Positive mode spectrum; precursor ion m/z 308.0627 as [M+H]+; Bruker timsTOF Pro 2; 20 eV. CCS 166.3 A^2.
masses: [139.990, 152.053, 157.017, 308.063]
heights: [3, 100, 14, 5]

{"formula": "C14H14ClN3OS", "smiles": "c1cnc(C(=O)NC2(c3nccs3)CCCC2)c(Cl)c1"}
